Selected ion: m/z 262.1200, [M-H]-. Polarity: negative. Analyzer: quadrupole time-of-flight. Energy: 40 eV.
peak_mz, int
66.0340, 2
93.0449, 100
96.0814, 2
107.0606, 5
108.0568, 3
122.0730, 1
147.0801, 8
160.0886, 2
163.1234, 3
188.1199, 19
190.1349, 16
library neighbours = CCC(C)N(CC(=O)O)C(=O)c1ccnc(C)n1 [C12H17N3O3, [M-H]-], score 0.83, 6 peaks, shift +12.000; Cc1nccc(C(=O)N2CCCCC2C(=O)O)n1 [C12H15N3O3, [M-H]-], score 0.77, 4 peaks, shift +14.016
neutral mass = 263.1270
formula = C13H17N3O3
smiles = Cc1nccc(C(=O)N2CCCCCC2C(=O)O)n1
